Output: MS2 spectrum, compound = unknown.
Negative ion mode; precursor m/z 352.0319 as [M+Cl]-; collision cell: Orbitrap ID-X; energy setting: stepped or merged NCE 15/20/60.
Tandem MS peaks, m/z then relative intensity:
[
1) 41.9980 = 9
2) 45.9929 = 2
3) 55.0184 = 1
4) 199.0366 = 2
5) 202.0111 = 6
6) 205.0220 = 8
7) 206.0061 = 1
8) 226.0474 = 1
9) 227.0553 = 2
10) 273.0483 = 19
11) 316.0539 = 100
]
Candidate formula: C12H10F3N3O4
What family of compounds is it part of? Organoheterocyclic compounds > Azolidines > Imidazolidines
Which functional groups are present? imide; nitro; urea; benzene ring; trifluoromethyl
Annotated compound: nilutamide
Output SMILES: CC1(C)NC(=O)N(c2ccc([N+](=O)[O-])c(C(F)(F)F)c2)C1=O
